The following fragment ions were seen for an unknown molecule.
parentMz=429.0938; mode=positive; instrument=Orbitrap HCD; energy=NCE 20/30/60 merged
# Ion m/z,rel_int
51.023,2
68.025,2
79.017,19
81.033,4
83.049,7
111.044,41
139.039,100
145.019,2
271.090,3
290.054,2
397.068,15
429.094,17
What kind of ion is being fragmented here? [M+H]+
Candidate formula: C21H20N2O4S2
2D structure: COC(=O)c1ccc(CSc2nc3c(c(=O)n2-c2cc(C)cc(C)c2)SCC3)o1
